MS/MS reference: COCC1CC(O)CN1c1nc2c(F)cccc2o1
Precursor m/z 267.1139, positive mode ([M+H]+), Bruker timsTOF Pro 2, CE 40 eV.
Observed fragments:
MAJOR (30-100%)	138.0355 [C7H5FNO+] 152.0390 [C7H5FN2O+] 153.0458 [C7H6FN2O+] 165.0464 [C8H6FN2O+] 191.0619 [C10H8FN2O+] 217.0775 [C12H10FN2O+] 235.0882 [C12H12FN2O2+]
MODERATE (5-30%)	80.0501 151.0411 177.0466 [C9H6FN2O+] 189.0460 [C10H6FN2O+] 195.0568 [C9H8FN2O2+]
Collision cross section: 155.2
